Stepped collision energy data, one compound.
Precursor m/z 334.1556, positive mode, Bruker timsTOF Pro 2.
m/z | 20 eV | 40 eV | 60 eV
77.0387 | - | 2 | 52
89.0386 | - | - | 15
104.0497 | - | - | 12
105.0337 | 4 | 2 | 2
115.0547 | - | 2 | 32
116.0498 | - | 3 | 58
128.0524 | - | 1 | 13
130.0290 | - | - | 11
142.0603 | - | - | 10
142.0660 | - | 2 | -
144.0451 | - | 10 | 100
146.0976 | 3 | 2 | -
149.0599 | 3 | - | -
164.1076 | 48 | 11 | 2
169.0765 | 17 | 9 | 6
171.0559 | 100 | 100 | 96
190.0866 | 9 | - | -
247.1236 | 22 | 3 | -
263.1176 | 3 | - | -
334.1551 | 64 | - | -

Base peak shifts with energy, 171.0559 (C10H7N2O+) first, then 144.0451 (C9H6NO+) at the top of the ramp.
- Which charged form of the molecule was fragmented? [M+H]+
- Which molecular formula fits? C20H19N3O2
- Predicted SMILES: O=C(c1c[nH]nc1-c1ccccc1)N1CCOC(c2ccccc2)C1
